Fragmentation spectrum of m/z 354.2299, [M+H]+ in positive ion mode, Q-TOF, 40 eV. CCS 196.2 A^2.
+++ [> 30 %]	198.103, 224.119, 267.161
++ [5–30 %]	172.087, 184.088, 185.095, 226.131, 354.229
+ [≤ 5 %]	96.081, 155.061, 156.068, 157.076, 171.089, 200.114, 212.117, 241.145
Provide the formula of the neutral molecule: C20H27N5O. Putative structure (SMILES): CCCNC(=O)C(C)N1CCN(c2ccnc(-c3ccccc3)n2)CC1.
